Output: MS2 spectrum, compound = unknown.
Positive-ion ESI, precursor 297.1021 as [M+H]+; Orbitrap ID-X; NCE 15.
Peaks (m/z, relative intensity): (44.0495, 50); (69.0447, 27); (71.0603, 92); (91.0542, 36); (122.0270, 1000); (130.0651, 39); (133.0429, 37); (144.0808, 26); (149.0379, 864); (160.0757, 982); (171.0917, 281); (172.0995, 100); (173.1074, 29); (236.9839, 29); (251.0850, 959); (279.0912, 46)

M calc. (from [M+H]+): 297.1021 - 1.0073 = 296.0948 Da
Mass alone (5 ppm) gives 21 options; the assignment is C12H16N4O3S, error +1.7 ppm, RDBE 7.
Breaking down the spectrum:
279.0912 C12H15N4O2S+, loss of water (H2O)
171.0917 C11H11N2+, loss of CH6N2O3S
122.0270 C3H8NO2S+, loss of C9H9N3O
91.0542 C7H7+, loss of C5H10N4O3S; benzyl/tropylium
44.0495 C2H6N+, loss of C10H11N3O3S
This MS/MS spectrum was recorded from CS(=O)(=O)NCCn1cc(C(O)c2ccccc2)nn1, which has the formula C12H16N4O3S.
